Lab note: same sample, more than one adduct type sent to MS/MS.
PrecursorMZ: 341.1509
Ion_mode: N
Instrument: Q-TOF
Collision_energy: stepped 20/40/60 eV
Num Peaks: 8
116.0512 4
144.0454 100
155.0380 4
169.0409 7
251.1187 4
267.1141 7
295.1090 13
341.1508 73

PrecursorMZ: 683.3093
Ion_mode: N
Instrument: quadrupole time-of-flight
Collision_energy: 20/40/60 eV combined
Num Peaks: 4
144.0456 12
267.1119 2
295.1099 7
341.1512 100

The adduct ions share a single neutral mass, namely 342.1582 from 341.1509 as [M-H]-, 342.1583 from 683.3093 as [2M-H]-.
formula: C19H22N2O4
fragments: from the [2M-H]- precursor, 341.1512 C19H21N2O4-, 295.1099 C17H15N2O3-, 144.0456 C9H6NO-
smiles: CCOC(=O)C1(NC(=O)c2cc3ccccc3c(=O)[nH]2)CCCCC1
name: ethyl 1-(1-oxo-1,2-dihydroisoquinoline-3-amido)cyclohexane-1-carboxylate
